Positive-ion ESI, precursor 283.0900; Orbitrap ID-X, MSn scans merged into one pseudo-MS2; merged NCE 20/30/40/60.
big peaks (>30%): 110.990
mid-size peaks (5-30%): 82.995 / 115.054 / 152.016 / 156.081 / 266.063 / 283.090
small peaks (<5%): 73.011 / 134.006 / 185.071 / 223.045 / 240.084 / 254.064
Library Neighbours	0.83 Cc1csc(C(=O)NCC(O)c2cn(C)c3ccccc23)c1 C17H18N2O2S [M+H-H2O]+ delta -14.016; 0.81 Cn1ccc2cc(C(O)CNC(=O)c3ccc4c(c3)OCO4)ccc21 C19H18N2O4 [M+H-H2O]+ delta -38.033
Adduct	[M+H-H2O]+
Candidate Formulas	C16H16N2O2S (+0.1 ppm), C13H17FN2O3S (-3.7 ppm), C11H11F3N6O (-4.5 ppm); 23 CHNOPSFCl formulas within 5 ppm
Formula	C16H16N2O2S
Fragments	266.063 C16H12NOS+, 185.071 C11H9N2O+, 156.081 C11H10N+, 152.016 C7H6NOS+, 115.054 C9H7+, 110.990 C5H3OS+, 82.995 C4H3S+
Smiles	Cn1ccc2cc(C(O)CNC(=O)c3ccsc3)ccc21
